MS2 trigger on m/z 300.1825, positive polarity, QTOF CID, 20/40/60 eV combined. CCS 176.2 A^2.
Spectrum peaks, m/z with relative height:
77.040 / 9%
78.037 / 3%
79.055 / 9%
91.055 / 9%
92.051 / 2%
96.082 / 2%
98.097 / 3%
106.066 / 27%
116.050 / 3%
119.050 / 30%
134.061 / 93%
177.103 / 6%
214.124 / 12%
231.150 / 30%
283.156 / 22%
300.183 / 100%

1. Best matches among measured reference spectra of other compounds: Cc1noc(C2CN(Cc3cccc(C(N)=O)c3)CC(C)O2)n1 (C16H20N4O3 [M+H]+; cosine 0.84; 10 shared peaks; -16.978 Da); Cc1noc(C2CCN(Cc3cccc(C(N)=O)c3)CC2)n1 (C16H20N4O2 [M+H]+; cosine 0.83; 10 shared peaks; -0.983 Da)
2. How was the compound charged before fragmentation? [M+H]+
3. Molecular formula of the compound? C16H21N5O
4. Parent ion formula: C16H22N5O+
5. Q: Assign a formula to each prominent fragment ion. 283.156 C16H19N4O+, 231.150 C14H19N2O+, 134.061 C8H8NO+, 119.050 C8H7O+, 106.066 C7H8N+
6. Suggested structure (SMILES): NC(=O)c1cccc(CN2CCCC(Cn3cncn3)C2)c1
